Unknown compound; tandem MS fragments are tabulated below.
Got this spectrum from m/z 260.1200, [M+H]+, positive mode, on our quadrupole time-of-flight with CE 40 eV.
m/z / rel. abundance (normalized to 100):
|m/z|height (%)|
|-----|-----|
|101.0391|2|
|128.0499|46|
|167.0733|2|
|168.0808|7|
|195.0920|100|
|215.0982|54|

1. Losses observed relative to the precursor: CH3NO (formamide (or NH3 + CO)) to 215.0982
2. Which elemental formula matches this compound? C14H14FN3O
3. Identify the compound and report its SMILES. C1(C(N)=O)CC(F)CN1c1ccc2ccccc2n1
4. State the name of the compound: (2S,4R)-4-fluoro-1-(quinolin-2-yl)pyrrolidine-2-carboxamide
